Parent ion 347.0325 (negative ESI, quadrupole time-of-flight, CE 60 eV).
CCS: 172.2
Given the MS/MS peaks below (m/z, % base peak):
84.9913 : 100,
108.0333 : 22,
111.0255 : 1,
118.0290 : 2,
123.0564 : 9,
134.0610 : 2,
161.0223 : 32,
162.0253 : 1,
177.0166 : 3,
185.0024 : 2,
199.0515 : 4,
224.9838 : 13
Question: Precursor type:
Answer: [M-H]-
Question: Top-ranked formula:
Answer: C13H11F3N2O4S
Question: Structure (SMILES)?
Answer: Cn1cc(NS(=O)(=O)c2ccc(OC(F)(F)F)cc2)ccc1=O
